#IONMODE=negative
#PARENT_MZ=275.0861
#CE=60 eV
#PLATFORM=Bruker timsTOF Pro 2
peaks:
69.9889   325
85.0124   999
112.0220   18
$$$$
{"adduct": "[M-H]-", "formula": "C14H16N2O2S", "smiles": "CCc1ncsc1C(=O)NC(CO)c1ccccc1"}
